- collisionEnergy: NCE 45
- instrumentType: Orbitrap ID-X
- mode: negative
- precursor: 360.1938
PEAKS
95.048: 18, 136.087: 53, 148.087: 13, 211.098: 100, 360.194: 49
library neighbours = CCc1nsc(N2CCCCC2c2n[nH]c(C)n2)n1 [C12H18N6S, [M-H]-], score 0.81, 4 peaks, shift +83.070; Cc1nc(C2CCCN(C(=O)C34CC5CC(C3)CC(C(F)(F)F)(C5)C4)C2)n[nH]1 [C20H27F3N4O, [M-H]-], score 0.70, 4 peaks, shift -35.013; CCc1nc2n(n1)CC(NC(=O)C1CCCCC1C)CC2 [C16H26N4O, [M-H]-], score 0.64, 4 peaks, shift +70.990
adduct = [M-H]-
neutral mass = 361.2015
candidate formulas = C12H27N9O2S (+0.6 ppm), C20H23N7 (-1.2 ppm), C10H29FN7O4P (+2.2 ppm), C17H32FN3S2 (-3.0 ppm); 20 CHNOPSFCl formulas within 5 ppm
formula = C20H23N7
fragments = 211.098 C12H11N4-, 136.087 C7H10N3-, 95.048 C4H5N3-
smiles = Cc1nc(C2CCCN(c3nc(-c4cccnc4)nc4c3CCC4)C2)n[nH]1
